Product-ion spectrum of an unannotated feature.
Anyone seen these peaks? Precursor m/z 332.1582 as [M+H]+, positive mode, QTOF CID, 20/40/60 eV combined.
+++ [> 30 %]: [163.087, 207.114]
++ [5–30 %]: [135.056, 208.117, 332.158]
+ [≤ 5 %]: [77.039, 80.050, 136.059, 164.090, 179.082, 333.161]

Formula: C15H20F3N3O2
Smiles: CCn1nc(C(=O)N2CC(C(F)(F)F)C2)c2c1C(C)OC(C)C2
Name: rac-1-[(5R,7S)-1-ethyl-5,7-dimethyl-1H,4H,5H,7H-pyrano[3,4-c]pyrazole-3-carbonyl]-3-(trifluoromethyl)azetidine
